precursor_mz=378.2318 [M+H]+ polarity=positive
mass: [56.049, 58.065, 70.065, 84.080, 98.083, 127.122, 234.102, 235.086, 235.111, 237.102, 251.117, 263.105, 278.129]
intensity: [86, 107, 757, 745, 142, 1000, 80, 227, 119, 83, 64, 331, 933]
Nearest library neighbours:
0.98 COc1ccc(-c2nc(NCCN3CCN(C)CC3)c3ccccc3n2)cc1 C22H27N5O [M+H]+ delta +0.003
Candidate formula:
C19H31N5OS
Assigned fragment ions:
127.122 C7H15N2+, 84.080 C5H10N+, 70.065 C4H8N+
Detected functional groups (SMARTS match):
tertiary amine, piperidine, piperazine, alkyne
Give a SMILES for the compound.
s1c(C)nnc1N1CCC(OCC#CCN2CCN(C(C)C)CC2)CC1
MS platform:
Orbitrap ID-X
Which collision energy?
NCE 60%
